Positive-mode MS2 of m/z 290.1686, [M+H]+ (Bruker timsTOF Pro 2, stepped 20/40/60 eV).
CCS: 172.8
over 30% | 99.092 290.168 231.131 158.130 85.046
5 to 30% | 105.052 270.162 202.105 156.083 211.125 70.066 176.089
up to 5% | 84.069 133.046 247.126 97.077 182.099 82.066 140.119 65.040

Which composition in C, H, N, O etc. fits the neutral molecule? C13H21F2N3O2
Output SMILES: CNC(=O)CN1CCN(C(=O)C2CCC(F)(F)C2)CC1
Compound: 2-[4-(3,3-difluorocyclopentanecarbonyl)piperazin-1-yl]-N-methylacetamide
